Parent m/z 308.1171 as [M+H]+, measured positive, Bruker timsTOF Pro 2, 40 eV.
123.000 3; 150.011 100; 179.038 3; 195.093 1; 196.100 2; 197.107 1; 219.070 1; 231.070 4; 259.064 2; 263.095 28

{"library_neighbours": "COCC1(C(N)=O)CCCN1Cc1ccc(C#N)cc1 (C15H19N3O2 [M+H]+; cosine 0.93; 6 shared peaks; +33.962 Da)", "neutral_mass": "307.1088", "formula": "C15H18ClN3O2", "fragments": "263.095 C14H16ClN2O+; 231.070 C13H12ClN2+; 150.011 C8H5ClN+", "smiles": "COCC1(C(N)=O)CCCN1Cc1ccc(C#N)cc1Cl"}
